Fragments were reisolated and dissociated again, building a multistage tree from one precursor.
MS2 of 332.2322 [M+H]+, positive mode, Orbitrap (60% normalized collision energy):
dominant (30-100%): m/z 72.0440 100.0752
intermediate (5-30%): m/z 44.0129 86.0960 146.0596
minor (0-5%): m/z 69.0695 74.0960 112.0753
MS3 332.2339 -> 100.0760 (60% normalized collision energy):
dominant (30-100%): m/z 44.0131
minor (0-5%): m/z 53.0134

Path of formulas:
C19H30N3O2+ -(C14H20N2O)-> C5H10NO+
- Suggest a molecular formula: C19H29N3O2
- SMILES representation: CCN(CC)C(=O)NC(Cc1ccccc1)C(=O)N1CCCCC1
